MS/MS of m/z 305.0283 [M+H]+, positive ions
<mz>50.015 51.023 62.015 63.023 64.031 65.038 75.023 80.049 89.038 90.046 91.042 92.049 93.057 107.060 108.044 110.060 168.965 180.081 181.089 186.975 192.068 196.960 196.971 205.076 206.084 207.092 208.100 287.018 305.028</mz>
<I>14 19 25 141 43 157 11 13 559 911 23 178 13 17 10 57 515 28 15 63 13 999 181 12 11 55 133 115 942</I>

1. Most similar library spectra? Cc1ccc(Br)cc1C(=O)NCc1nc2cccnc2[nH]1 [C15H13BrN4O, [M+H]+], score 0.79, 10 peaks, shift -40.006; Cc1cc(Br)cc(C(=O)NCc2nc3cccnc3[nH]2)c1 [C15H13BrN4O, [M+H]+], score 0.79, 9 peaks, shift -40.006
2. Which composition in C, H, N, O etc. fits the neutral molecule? C14H13BrN2O
3. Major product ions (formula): 287.018 C14H12BrN2+; 208.100 C14H12N2+; 196.960 C8H6BrO+; 168.965 C7H6Br+; 92.049 C6H6N+; 90.046 C7H6+; 89.038 C7H5+; 63.023 C5H3+
4. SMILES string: Cc1ccc(C(=O)NCc2cccnc2)cc1Br
5. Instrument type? Orbitrap ID-X, MSn scans merged into one pseudo-MS2
6. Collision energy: merged NCE 20/40/45/60
